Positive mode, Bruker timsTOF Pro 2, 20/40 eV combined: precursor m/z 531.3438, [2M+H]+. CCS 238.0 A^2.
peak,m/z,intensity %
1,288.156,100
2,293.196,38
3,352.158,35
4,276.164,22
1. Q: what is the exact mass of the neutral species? 265.1678
2. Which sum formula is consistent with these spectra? C15H23NO3
3. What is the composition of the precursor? C30H47N2O6+
